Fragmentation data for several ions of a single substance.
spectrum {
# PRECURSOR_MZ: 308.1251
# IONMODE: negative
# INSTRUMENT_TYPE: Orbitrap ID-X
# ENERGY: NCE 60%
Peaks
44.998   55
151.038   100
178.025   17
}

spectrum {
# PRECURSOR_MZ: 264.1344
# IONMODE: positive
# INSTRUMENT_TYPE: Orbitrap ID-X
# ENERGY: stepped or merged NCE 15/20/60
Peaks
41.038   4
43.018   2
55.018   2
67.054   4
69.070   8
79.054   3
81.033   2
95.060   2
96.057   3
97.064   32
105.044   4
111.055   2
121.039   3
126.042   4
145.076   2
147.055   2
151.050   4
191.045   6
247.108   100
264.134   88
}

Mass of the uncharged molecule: 263.1269 from 308.1251 as [M+HCOO]-; 263.1271 from 264.1344 as [M+H]+.
Identify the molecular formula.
C13H17N3O3
Assign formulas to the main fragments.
from the [M+HCOO]- precursor, 151.038 C6H5N3O2-
So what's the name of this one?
5-[(1S)-2,2-dimethylcyclopropaneamido]-2-methoxypyridine-3-carboxamide
Assigned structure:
COc1ncc(NC(=O)C2CC2(C)C)cc1C(N)=O
